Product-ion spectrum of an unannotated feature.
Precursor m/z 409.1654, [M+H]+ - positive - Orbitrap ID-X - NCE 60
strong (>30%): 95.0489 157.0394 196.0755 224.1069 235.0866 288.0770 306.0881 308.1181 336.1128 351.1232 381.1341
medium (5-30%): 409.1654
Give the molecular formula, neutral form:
C25H20N4O2
What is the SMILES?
CCOc1ccc(-n2nc3c(=O)[nH]nc(-c4ccccc4)c3c2-c2ccccc2)cc1
Which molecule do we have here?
2-(4-ethoxyphenyl)-3,4-diphenyl-2,6-dihydro-7H-pyrazolo[3,4-d]pyridazin-7-one
